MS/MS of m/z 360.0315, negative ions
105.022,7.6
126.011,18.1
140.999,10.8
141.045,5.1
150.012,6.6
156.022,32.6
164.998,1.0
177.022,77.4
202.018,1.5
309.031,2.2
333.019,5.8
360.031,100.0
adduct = [M-H]-
neutral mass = 361.0385
formula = C17H13Cl2N3O2
rdbe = 12
smiles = COc1ccc(Cl)c(NC(=O)c2cnn(-c3cccc(Cl)c3)c2)c1
instrument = Bruker timsTOF Pro 2
collision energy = stepped 20/40/60 eV
ccs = 206.5
